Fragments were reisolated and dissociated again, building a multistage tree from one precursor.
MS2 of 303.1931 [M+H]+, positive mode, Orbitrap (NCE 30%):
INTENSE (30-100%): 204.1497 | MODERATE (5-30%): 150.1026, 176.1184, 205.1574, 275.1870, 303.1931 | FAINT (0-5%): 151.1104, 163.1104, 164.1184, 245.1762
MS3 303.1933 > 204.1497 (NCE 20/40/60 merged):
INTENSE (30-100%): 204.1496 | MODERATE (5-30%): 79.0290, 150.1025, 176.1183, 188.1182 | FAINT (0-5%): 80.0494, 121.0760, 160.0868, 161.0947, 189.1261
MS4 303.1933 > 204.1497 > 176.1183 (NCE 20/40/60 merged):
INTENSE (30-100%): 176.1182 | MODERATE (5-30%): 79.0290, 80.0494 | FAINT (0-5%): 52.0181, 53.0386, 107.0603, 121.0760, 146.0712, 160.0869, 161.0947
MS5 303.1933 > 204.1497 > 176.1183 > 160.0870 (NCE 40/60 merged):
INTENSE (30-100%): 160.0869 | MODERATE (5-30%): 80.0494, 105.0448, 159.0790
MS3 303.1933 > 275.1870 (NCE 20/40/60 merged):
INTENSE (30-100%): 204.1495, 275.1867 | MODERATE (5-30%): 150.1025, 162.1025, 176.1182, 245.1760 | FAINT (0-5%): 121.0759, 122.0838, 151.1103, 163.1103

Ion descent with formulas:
C15H23N6O+ -(C3H5N3O)-> C12H18N3+ -(C2H4)-> C10H14N3+ -(CH4)-> C9H10N3+
C15H23N6O+ -(N2)-> C15H23N4O+
Empirical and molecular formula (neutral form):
C15H22N6O
Identify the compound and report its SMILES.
CC(C)c1nccc(N2CCCC(n3cc(CO)nn3)C2)n1
